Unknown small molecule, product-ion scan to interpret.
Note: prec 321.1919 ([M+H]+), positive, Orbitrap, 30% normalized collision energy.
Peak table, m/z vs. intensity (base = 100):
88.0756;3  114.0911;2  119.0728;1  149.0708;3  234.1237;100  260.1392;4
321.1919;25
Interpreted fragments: 260.1392 C14H18N3O2+; 234.1237 C12H16N3O2+
Fragment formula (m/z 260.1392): C14H18N3O2+
What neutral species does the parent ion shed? C4H9NO (morpholine) to 234.1237
Formula: C16H24N4O3
Determine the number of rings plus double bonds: 7
Which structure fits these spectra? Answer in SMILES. C(CO)N1CCN(c2ccc(C(=O)N3CCOCC3)cn2)CC1
